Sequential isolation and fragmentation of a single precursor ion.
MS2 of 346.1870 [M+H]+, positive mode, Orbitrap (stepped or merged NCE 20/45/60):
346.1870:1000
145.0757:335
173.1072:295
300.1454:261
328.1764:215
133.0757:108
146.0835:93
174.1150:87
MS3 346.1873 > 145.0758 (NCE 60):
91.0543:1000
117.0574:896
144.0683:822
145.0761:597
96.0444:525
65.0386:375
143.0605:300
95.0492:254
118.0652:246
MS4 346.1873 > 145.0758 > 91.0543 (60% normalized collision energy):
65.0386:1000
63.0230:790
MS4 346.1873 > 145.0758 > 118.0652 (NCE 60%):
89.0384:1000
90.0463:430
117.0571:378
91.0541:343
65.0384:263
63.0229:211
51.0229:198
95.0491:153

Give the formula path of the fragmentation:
C17H24N5O3+ -(C8H15N3O3)-> C9H9N2+ -(C2H2N2)-> C7H7+
C17H24N5O3+ -(C8H15N3O3)-> C9H9N2+ -(CHN)-> C8H8N+
Formula	C17H23N5O3
Smiles	COc1cc(OC)nc(NCc2ccnc(N3CCCC(O)C3)c2)n1
